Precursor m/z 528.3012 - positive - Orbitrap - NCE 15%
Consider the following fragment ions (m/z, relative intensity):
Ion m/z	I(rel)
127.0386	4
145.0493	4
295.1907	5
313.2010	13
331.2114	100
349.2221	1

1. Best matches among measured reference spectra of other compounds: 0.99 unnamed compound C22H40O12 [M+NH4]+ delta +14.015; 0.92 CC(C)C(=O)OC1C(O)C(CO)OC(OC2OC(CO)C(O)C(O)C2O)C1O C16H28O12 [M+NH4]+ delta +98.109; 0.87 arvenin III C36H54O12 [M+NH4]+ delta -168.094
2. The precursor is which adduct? [M+NH4]+
3. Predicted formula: C23H42O12
4. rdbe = 3
5. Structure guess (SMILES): CC(C)CCCCCCCC(=O)OCC1OC(OC2OC(CO)C(O)C(O)C2O)C(O)C(O)C1O
